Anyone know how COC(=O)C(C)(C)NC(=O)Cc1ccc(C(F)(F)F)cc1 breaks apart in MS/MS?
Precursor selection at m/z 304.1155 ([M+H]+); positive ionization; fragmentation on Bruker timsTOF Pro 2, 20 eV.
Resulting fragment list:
101.0601 4
118.0872 100
159.0426 28
244.0949 97
272.0898 14
304.1152 7
Ion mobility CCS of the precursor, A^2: 164.5
